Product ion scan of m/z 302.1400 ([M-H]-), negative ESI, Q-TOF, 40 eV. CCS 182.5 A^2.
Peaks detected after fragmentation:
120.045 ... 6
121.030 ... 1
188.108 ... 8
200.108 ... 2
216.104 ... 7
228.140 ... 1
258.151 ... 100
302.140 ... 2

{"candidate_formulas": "C9H23ClFN5O3 (-0.2 ppm), C17H21NO4 (+0.7 ppm), C12H21F4NO3 (+5.0 ppm), C10H18FN7O3 (+5.8 ppm), C15H26FNS2 (-5.9 ppm); 23 CHNOPSFCl formulas within 10 ppm", "formula": "C17H21NO4", "rdbe": "8", "smiles": "O=C(O)c1cccc(C(=O)N2CCC(C3CCCO3)CC2)c1", "name": "3-[4-(oxolan-2-yl)piperidine-1-carbonyl]benzoic acid"}
